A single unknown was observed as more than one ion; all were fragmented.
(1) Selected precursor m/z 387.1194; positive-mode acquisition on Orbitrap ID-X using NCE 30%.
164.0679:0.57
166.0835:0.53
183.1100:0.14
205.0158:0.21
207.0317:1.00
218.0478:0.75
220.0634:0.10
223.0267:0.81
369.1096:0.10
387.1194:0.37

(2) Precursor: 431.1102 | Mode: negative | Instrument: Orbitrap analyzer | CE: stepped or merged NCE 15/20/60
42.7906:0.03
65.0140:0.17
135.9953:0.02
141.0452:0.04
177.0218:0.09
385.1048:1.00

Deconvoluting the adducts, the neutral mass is 386.1121 from 387.1194 as [M+H]+; 386.1120 from 431.1102 as [M+HCOO]-.
Formula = C17H18ClF3N4O
Fragments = from the [M+HCOO]- precursor, 385.1048 C17H17ClF3N4O-; 141.0452 C9H5N2-; 65.0140 C3HN2-
Smiles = n1[nH]c(C(=O)NCC2CCN(CC(F)(F)F)C2)cc1-c1ccccc1Cl
